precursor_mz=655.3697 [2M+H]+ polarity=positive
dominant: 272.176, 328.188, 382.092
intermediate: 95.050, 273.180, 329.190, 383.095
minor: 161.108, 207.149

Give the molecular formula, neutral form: C16H21N7O. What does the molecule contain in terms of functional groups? amide, pyrrolidine. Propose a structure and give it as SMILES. CC1(CNC(=O)C2=CCCC2)CCN(c2ccc3nnnn3n2)C1. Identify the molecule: N-[(3-methyl-1-{[1,2,3,4]tetrazolo[1,5-b]pyridazin-6-yl}pyrrolidin-3-yl)methyl]cyclopent-1-ene-1-carboxamide. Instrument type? Bruker timsTOF Pro 2. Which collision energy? 40 eV. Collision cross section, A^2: 244.9.
